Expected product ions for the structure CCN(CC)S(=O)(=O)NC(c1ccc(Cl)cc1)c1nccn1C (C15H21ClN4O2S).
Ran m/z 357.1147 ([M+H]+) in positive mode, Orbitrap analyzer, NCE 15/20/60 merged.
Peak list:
74.096  8 C4H12N+;
83.060  3 C4H7N2+;
138.011  2 C7H5ClN+;
155.060  4 C10H7N2+;
170.084  100 C11H10N2+;
205.053  33 C11H10ClN2+;
284.026  52 C11H11ClN3O2S+;
357.115  3 C15H22ClN4O2S+
